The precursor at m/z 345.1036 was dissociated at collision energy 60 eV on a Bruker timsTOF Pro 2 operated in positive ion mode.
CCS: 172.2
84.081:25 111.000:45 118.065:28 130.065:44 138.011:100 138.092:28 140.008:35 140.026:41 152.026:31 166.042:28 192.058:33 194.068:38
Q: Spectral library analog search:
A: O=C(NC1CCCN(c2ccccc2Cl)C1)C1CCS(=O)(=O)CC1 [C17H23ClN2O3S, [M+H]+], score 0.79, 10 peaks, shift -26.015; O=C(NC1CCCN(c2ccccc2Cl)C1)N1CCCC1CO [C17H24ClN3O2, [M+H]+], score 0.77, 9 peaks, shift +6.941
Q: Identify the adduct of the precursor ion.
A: [M+H]+
Q: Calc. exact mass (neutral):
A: 344.0961
Q: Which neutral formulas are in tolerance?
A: C15H21ClN2O3S (+0.5 ppm), C9H16F3N6O3P (-3.0 ppm), C15H15F3N2O4 (-6.0 ppm); 94 CHNOPSFCl formulas within 10 ppm
Q: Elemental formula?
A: C15H21ClN2O3S
Q: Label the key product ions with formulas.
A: 192.058 C11H11ClN+; 140.026 C7H7ClN+; 138.011 C7H5ClN+; 130.065 C9H8N+; 111.000 C6H4Cl+
Q: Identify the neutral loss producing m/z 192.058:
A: C4H11NO3S
Q: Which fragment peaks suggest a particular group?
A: 84.081 = tetrahydropyridinium (piperidine type)
Q: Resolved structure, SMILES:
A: CC(C(=O)NC1CCCN(c2ccccc2Cl)C1)S(C)(=O)=O
